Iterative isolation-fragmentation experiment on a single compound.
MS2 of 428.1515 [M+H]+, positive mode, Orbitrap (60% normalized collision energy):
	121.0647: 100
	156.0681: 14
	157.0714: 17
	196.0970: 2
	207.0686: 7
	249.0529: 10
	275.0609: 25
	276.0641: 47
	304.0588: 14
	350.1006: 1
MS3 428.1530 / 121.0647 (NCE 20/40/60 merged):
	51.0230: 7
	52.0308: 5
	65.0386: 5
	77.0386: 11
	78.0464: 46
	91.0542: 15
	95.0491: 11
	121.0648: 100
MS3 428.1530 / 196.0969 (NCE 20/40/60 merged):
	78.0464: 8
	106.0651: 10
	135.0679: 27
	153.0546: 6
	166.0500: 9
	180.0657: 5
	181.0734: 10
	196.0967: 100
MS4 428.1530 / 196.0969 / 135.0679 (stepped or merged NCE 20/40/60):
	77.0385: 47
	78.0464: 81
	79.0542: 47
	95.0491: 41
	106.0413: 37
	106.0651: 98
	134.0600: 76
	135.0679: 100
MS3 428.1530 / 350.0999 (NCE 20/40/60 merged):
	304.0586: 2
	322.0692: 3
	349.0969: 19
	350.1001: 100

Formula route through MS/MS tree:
C23H26NO5S+, minus C15H17NO4S gives C8H9O+
C23H26NO5S+, minus C13H12O2S gives C10H14NO3+, minus C2H5O2 gives C8H9NO+
Elemental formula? C23H25NO5S. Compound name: VII-31. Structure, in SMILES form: COc1ccc(CN(C(=O)Cc2cccs2)c2cc(OC)c(OC)c(OC)c2)cc1.
